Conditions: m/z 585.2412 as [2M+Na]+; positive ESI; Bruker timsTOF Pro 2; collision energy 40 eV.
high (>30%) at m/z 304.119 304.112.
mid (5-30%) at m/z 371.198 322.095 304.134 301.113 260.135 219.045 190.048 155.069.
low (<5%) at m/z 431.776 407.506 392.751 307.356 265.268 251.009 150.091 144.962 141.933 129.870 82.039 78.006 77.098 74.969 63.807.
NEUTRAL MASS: 281.1263
FORMULA: C14H19NO5
FRAGMENTS: 190.048 C8H9NNaO3+
NAME: 5-(3-methoxy-3-methylbutanoyl)-4H,5H,6H,7H-furo[3,2-c]pyridine-4-carboxylic acid
SMILES: COC(C)(C)CC(=O)N1CCc2occc2C1C(=O)O
